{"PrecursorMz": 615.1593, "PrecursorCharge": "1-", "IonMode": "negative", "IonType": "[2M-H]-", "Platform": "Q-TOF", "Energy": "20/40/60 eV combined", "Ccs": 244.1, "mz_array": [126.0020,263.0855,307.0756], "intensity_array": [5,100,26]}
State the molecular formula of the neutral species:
C14H16N2O4S
Major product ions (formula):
307.0756 C14H15N2O4S-, 126.0020 C5H4NOS-
Substructures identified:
carboxylic acid, amide, lactam, thiophene
Library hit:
5-{[1-(2-methylcyclopropyl)-5-oxopyrrolidin-3-yl]carbamoyl}thiophene-2-carboxylic acid
Connectivity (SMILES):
CC1CC1N1CC(NC(=O)c2ccc(C(=O)O)s2)CC1=O
